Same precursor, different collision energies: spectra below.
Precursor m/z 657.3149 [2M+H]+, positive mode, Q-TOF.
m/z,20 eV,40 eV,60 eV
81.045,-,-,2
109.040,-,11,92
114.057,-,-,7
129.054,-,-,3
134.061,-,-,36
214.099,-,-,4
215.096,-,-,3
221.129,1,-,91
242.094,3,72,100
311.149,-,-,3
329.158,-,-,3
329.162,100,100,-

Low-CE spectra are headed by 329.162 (C17H21N4O3+); high-CE spectra are headed by 242.094 (C13H12N3O2+).
- Interpreted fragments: 329.162 C17H21N4O3+; 242.094 C13H12N3O2+; 221.129 C12H17N2O2+; 134.061 C8H8NO+; 109.040 C5H5N2O+
- Which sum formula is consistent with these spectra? C17H20N4O3
- What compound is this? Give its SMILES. Cc1nc(C(=O)Nc2ccc(C)c(C(=O)N3CCOCC3)c2)c[nH]1
